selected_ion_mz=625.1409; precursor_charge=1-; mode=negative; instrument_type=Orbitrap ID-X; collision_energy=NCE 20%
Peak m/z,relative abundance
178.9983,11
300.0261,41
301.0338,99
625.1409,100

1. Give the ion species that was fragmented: [M-H]-
2. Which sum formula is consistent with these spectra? C27H30O17
3. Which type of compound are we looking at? Phenylpropanoids and polyketides > Flavonoids > Flavonoid glycosides
4. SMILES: c1(O)cc(O)c2c(=O)c(OC3OC(CO)C(OC4OC(CO)C(O)C(O)C4O)C(O)C3O)c(-c3ccc(O)c(O)c3)oc2c1
5. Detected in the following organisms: Prunus persica, Prunus dulcis, Prunus avium
